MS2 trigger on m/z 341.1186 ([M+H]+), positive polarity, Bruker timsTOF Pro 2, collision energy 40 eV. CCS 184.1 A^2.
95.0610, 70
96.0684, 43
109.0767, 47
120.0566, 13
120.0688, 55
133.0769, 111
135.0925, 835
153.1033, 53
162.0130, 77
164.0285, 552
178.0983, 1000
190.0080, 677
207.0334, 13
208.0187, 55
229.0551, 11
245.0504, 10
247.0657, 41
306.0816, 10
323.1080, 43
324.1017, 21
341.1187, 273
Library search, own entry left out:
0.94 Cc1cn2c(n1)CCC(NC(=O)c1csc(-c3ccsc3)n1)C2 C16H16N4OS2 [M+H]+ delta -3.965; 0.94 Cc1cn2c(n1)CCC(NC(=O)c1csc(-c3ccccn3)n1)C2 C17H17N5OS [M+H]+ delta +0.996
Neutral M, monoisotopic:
340.1106
Q: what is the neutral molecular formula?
C16H16N6OS
Fragment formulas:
190.0080 C8H4N3OS+, 178.0983 C9H12N3O+, 164.0285 C7H6N3S+, 135.0925 C8H11N2+, 133.0769 C8H9N2+
Structure, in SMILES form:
Cc1cn2c(n1)CCC(NC(=O)c1csc(-c3ncccn3)n1)C2
Which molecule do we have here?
N-{2-methyl-5H,6H,7H,8H-imidazo[1,2-a]pyridin-6-yl}-2-(pyrimidin-2-yl)-1,3-thiazole-4-carboxamide
